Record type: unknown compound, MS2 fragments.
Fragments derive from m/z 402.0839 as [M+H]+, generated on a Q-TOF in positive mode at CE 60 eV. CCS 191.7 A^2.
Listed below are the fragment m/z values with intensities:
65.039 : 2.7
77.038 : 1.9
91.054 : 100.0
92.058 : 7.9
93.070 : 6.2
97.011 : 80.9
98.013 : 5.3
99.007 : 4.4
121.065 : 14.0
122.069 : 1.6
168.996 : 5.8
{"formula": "C20H19NO4S2", "smiles": "COC(=O)c1ccc(C(=O)N(Cc2cccs2)Cc2ccccc2OC)s1", "name": "methyl 5-{[(2-methoxyphenyl)methyl][(thiophen-2-yl)methyl]carbamoyl}thiophene-2-carboxylate"}
